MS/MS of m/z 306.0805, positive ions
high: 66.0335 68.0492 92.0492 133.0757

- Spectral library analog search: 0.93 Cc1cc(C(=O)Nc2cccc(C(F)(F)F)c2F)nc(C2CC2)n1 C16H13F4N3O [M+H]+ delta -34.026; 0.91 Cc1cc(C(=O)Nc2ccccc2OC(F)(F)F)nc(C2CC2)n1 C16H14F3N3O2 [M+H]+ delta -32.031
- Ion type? [M+H]+
- Molecule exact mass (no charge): 305.0731
- Which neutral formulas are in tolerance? C15H13ClFN3O (+0.3 ppm), C7H15Cl2F2N7 (-0.6 ppm), C8H15N7O2S2 (+1.2 ppm); 26 CHNOPSFCl formulas within 5 ppm
- Proposed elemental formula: C15H13ClFN3O
- Top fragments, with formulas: 133.0757 C8H9N2+, 92.0492 C6H6N+
- Tentative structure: Cc1cc(C(=O)Nc2ccc(F)cc2Cl)nc(C2CC2)n1
- Library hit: N-(2-chloro-4-fluorophenyl)-2-cyclopropyl-6-methylpyrimidine-4-carboxamide
- MS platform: Orbitrap ID-X
- Energy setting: NCE 60
